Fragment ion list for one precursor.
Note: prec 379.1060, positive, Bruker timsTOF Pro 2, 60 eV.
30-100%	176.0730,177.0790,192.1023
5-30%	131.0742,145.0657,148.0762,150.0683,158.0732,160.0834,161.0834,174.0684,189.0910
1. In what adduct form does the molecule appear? [M+H]+
2. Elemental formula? C18H19ClN2O5
3. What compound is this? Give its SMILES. COc1cc2c(cc1OC)C(CC(=O)O)N(C(=O)c1cc(Cl)c[nH]1)CC2
